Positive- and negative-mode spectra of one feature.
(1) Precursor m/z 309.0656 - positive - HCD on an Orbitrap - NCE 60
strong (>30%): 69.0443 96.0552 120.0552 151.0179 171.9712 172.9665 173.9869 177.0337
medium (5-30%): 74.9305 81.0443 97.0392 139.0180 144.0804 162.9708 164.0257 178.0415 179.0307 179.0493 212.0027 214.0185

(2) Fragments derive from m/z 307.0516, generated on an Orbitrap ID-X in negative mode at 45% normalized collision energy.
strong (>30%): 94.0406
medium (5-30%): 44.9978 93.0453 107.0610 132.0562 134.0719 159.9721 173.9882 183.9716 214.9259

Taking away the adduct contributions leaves 308.0583 from 309.0656 as [M+H]+; 308.0589 from 307.0516 as [M-H]-.
formula	C14H14Cl2N4
fragments	from the [M+H]+ precursor, 177.0337 C10H8ClN+; 171.9712 C7H4Cl2N+; 151.0179 C8H6ClN+; 120.0552 C6H6N3+; 96.0552 C4H6N3+
smiles	Clc1ccc(N2CCC(Nc3cnccn3)C2)cc1Cl
